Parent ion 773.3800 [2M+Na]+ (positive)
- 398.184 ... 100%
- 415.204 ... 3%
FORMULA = C23H25N3O2
PRECURSOR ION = C46H50N6NaO4+
FRAGMENTS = 398.184 C23H25N3NaO2+
INSTRUMENT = Bruker timsTOF Pro 2
COLLISION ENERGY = 40 eV
CCS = 264.6
